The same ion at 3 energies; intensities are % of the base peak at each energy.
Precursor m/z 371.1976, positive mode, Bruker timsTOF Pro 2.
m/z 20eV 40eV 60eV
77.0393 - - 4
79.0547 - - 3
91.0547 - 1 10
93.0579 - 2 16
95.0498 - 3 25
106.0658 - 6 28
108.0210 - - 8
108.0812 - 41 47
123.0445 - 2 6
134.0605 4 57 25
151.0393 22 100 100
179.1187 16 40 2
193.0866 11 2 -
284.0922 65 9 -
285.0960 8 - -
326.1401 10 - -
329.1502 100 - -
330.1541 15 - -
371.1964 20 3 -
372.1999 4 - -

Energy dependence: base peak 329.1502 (C18H21N2O4+) at low CE -> 151.0393 (C8H7O3+) at high CE.
Adduct: [M+H]+
Fragments: 329.1502 C18H21N2O4+; 284.0922 C16H14NO4+; 193.0866 C11H13O3+; 179.1187 C10H15N2O+; 151.0393 C8H7O3+; 134.0605 C8H8NO+; 108.0812 C7H10N+; 106.0658 C7H8N+
Formula: C21H26N2O4
Name: N-ethyl-3-[4-methoxy-2-(propan-2-yloxy)benzamido]-4-methylbenzamide
Smiles: CCNC(=O)c1ccc(C)c(NC(=O)c2ccc(OC)cc2OC(C)C)c1
